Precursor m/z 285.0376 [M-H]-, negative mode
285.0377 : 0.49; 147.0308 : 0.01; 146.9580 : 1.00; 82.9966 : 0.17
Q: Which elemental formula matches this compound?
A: C11H14N2O3S2
Q: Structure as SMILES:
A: CC(C)(C)c1cc(NS(=O)(=O)c2cccs2)no1
Q: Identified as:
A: N-(5-tert-butyl-1,2-oxazol-3-yl)thiophene-2-sulfonamide
Q: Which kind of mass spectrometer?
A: Bruker timsTOF Pro 2
Q: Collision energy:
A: 20 eV
Q: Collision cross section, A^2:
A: 165.2
